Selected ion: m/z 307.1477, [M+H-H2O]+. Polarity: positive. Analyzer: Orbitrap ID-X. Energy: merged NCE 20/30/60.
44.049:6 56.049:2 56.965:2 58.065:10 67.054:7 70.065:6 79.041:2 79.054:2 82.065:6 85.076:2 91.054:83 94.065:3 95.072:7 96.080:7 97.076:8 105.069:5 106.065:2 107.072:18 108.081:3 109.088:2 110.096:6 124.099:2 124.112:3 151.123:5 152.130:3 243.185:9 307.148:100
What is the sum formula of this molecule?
C16H24N2O3S
Can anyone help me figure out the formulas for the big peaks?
107.072 C7H9N+, 97.076 C5H9N2+, 96.080 C6H10N+, 91.054 C7H7+, 58.065 C3H8N+
Rings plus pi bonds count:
6
2D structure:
O=S(=O)(Cc1ccccc1)N1CCN(CC(O)C2CC2)CC1
